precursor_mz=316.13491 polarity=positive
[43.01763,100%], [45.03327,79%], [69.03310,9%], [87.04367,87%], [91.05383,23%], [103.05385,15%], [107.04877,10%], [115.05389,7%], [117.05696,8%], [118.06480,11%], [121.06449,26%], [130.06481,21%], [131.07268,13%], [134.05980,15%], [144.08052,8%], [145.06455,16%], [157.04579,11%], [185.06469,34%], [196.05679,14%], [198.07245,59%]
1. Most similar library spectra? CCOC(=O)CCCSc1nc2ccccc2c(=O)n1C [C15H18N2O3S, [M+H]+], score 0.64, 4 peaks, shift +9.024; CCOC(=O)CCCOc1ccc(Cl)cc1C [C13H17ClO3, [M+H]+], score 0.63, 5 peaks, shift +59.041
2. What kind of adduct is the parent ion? [M+H]+
3. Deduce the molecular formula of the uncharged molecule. C15H19F2NO4
4. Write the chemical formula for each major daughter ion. 198.07245 C10H10F2NO+, 185.06469 C9H9F2NO+, 130.06481 C9H8N+, 121.06449 C8H9O+, 91.05383 C7H7+, 87.04367 C4H7O2+, 45.03327 C2H5O+, 43.01763 C2H3O+
5. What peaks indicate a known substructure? 91.05383 = benzyl/tropylium
6. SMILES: O=C(O)CCCN1CCOC(c2ccc(OC(F)F)cc2)C1
7. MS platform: Orbitrap ID-X
8. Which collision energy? 60% (normalized)
